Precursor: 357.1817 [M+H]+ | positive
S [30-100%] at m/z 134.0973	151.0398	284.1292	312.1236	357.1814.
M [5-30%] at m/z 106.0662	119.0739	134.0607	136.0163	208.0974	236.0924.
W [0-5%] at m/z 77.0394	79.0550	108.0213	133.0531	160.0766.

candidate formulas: C20H24N2O4 (+2.3 ppm), C12H29ClN6O2S (-4.8 ppm), C20H24F4O (-5.3 ppm), C16H26FN4O2P (-9.3 ppm), C17H26ClFN4O (-9.8 ppm); 58 CHNOPSFCl formulas within 10 ppm
formula: C20H24N2O4
diagnostic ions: 77.0394 = phenyl
rdbe: 10
smiles: c1cc(NC(=O)COc2c(OC)cccc2C(=O)N(C)C)ccc1CC
instrument: Bruker timsTOF Pro 2
collision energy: 20/40/60 eV combined
ccs: 189.1
